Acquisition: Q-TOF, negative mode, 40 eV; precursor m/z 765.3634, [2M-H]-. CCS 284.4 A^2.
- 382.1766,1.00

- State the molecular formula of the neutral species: C21H25N3O4
